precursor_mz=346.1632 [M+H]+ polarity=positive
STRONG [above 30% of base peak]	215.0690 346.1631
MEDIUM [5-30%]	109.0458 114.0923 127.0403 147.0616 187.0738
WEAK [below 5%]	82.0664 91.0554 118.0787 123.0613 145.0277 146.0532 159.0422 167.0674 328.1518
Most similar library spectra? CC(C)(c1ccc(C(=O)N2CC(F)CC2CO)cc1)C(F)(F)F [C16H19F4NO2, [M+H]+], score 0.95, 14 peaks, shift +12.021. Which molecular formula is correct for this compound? C17H22F3NO3. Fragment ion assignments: 215.0690 C11H10F3O+; 187.0738 C10H10F3+; 145.0277 C9H5O2+; 127.0403 C6H7O3+; 114.0923 C6H12NO+. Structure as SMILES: COC1CC(CO)N(C(=O)c2ccc(C(C)(C)C(F)(F)F)cc2)C1. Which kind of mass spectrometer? Bruker timsTOF Pro 2. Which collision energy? stepped 20/40/60 eV. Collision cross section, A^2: 181.0.
